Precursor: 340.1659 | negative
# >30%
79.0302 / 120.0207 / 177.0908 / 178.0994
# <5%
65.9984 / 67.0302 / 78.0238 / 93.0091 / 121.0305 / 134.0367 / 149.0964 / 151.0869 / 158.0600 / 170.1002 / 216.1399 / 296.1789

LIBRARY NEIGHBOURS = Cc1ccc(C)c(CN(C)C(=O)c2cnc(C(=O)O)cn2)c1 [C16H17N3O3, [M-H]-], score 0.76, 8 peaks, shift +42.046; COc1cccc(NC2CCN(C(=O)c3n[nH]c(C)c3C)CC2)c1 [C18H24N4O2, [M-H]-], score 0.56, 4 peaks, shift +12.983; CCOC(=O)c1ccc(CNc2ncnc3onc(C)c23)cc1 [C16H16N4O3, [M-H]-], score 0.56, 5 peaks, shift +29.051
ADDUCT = [M-H]-
FORMULA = C19H23N3O3
PRECURSOR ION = C19H22N3O3-
GROUPS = carboxylic acid, amide, benzene ring
SMILES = Cc1cccc(C)c1CN(CC(C)C)C(=O)c1cnc(C(=O)O)cn1
INSTRUMENT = Bruker timsTOF Pro 2
COLLISION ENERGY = 40 eV
CCS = 193.9
